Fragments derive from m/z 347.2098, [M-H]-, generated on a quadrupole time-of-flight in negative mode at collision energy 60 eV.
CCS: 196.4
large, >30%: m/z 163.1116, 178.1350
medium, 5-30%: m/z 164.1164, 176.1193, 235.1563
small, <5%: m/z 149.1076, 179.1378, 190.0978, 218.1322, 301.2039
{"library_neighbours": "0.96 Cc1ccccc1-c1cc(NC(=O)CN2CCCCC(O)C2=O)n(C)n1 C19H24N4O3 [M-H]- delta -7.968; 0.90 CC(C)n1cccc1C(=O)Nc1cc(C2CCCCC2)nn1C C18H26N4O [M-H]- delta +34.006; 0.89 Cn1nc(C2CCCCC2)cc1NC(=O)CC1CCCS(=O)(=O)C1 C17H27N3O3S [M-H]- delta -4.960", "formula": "C18H28N4O3", "rdbe": "7", "groups": "amide, lactam, alcohol, pyrazole", "name": "N-(3-cyclohexyl-1-methyl-1H-pyrazol-5-yl)-2-(3-hydroxy-2-oxoazepan-1-yl)acetamide", "smiles": "C1CCCCC1c1cc(NC(=O)CN2CCCCC(O)C2=O)n(C)n1"}
